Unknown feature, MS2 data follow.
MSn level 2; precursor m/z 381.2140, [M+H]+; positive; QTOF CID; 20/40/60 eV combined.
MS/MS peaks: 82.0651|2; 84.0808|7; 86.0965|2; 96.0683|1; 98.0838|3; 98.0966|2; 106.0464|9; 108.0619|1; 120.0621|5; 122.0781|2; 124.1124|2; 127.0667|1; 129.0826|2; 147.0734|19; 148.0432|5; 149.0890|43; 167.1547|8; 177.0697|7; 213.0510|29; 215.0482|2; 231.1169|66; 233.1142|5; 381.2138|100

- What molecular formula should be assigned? C16H30F2N4O2S
- Proposed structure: O=S(=O)(N1CCC(N2CCCCC2)CC1)N1CCN(CC(F)F)CC1
